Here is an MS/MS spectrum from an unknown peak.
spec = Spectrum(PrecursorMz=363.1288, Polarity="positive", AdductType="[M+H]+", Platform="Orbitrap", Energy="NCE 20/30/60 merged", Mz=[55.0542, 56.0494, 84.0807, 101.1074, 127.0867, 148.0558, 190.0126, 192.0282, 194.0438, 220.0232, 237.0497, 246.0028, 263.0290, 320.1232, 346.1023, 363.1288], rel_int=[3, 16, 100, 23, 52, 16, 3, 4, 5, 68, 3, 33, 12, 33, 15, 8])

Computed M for [M+H]+: 363.1288 - 1.0073 = 362.1215
Within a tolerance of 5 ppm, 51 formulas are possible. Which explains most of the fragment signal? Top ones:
C10H19N8O5P -0.2 ppm, 96%
C11H18F4N4O5 +0.5 ppm, 96%
C17H19FN4O2S +0.7 ppm, 100%
C11H19ClN8O4 -0.7 ppm, 96%
C10H27N4O4PS2 +1.1 ppm, 98%
Fragment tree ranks C17H19FN4O2S first (+0.7 ppm, RDBE 10).
Proposed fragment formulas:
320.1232 C16H19FN3OS+, loss of isocyanic acid (CHNO)
246.0028 C12H5FNO2S+, loss of C5H15N3
220.0232 C11H7FNOS+, loss of C6H13N3O
127.0867 C6H11N2O+, loss of C11H9FN2OS
101.1074 C5H13N2+, loss of C12H7FN2O2S
84.0807 C5H10N+, loss of C12H10FN3O2S; tetrahydropyridinium (piperidine type)
56.0494 C3H6N+, loss of C14H14FN3O2S
Answer: C17H19FN4O2S, NC(=O)Nc1cc(-c2cccc(F)c2)sc1C(=O)NC1CCCNC1
